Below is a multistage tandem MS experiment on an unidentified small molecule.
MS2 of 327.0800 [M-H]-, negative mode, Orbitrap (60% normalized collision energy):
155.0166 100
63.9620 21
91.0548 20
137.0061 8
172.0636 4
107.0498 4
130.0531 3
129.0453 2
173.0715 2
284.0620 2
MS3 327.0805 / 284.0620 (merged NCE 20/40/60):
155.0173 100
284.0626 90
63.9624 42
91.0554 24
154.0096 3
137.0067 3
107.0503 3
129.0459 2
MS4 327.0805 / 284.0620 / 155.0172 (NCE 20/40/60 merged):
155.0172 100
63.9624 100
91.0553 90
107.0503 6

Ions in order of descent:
C17H15N2O3S-, minus C2H3O gives C15H12N2O2S-, minus C8H5N2 gives C7H7O2S-
Formula	C17H16N2O3S
Smiles	Cc1ncc(-c2ccc(NS(=O)(=O)c3ccccc3C)cc2)o1
